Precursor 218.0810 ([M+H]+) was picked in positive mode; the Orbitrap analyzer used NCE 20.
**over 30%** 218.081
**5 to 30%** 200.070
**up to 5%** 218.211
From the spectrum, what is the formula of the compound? C12H11NO3
Putative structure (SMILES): Cc1cc(C)c2[nH]cc(C(=O)O)c(=O)c2c1
